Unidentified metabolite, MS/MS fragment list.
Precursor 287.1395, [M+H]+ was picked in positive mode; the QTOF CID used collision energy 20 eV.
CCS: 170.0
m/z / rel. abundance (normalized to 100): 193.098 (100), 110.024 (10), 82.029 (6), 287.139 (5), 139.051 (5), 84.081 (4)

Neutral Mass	286.1317
Precursor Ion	C16H19N2O3+
Fragments	193.098 C10H13N2O2+, 110.024 C5H4NO2+, 82.029 C4H4NO+
Diagnostic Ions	84.081 = tetrahydropyridinium (piperidine type)
Formula	C16H18N2O3
Rdbe	9
Groups	amide, benzene ring, piperidine
Smiles	Cc1cc(C(=O)N2CCC(Oc3ccccc3)CC2)on1
Name	1-(3-methyl-1,2-oxazole-5-carbonyl)-4-phenoxypiperidine
